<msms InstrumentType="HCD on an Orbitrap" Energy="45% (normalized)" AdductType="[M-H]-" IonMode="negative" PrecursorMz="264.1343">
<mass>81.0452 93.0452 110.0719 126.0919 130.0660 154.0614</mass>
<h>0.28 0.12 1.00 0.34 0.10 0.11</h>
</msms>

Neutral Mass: 265.1426
Formula: C13H19N3O3
Groups: carboxylic acid; amide; imidazole
Smiles: c1(CC(NC(=O)C2CC(C)(C)C2)C(=O)O)cnc[nH]1
